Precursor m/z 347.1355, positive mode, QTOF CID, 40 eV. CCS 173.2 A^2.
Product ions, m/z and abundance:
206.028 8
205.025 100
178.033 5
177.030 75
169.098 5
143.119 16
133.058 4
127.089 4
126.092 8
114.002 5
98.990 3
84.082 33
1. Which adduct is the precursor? [M+H]+
2. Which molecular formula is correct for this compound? C14H20F2N4O2S
3. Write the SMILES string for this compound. CC(=O)NC1CCCN(C(=O)Cc2csc(NCC(F)F)n2)C1
